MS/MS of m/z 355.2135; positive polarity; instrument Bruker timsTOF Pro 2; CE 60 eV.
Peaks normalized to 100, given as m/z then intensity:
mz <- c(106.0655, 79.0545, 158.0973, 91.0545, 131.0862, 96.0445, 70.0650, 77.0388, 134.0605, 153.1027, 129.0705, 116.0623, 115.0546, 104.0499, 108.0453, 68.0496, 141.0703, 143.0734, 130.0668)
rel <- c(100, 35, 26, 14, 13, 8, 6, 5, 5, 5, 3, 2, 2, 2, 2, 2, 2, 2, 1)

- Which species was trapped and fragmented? [M+H]+
- If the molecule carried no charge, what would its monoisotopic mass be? 354.2056
- Give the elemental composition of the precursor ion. C20H27N4O2+
- Assign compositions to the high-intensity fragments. 158.0973 C11H12N+, 106.0655 C7H8N+, 79.0545 C6H7+
- Identify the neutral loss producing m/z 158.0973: C9H15N3O2
- Which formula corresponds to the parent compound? C20H26N4O2
- Give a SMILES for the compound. CN(C)Cc1cc(OC2CCN(C(C(N)=O)c3ccccc3)C2)ccn1
